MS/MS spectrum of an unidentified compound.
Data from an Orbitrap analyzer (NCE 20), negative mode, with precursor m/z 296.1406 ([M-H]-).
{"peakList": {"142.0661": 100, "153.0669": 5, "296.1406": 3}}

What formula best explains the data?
C17H19N3O2
Identify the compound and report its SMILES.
O=C(NCC(=O)N1CCCC1)Nc1ccc2ccccc2c1
